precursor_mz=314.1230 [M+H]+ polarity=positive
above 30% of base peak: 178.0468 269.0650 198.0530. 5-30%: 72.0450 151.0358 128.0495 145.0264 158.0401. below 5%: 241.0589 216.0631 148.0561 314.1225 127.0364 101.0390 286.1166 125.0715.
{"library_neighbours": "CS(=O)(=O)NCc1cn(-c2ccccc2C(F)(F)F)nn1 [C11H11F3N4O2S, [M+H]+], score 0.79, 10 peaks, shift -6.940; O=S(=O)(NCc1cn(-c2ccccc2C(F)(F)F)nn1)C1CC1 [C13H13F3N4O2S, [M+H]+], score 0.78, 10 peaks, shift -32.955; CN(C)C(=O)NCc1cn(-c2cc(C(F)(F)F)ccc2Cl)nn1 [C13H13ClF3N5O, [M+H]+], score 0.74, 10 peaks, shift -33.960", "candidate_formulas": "C13H14F3N5O (+2.2 ppm), C11H20FNO8 (-5.0 ppm), C14H23Cl2F2N (-5.9 ppm); 36 CHNOPSFCl formulas within 10 ppm", "formula": "C13H14F3N5O", "precursor_ion": "C13H15F3N5O+", "fragments": "269.0650 C11H8F3N4O+, 145.0264 C7H4F3+, 72.0450 C3H6NO+", "neutral_losses": "C2H7N (dimethylamine or ethylamine) to 269.0650", "smiles": "CN(C)C(=O)NCc1cn(-c2ccccc2C(F)(F)F)nn1", "instrument": "Bruker timsTOF Pro 2", "collision_energy": "20/40/60 eV combined", "ccs": "166.2"}
